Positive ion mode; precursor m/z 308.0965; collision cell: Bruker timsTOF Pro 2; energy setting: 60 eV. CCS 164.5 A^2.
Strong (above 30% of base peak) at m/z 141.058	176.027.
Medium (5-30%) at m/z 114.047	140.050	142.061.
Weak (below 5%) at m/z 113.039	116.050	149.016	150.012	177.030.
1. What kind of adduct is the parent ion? [M+H]+
2. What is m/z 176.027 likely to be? C10H7ClN+
3. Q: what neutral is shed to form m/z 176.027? C5H9FN2O
4. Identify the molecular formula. C15H15ClFN3O
5. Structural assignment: NC(=O)C1CC(F)CN1Cc1cc(Cl)cc2cccnc12
6. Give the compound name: (2S,4R)-1-[(6-chloroquinolin-8-yl)methyl]-4-fluoropyrrolidine-2-carboxamide
